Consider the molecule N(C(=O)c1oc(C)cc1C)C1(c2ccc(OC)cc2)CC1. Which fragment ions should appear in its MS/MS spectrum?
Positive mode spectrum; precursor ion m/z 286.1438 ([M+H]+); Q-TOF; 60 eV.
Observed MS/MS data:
(65.0392 : 5)
(67.0550 : 8)
(77.0390 : 13)
(78.0464 : 7)
(91.0546 : 25)
(103.0547 : 6)
(104.0622 : 8)
(107.0493 : 5)
(115.0547 : 23)
(123.0444 : 100)
(131.0493 : 12)
(132.0568 : 5)
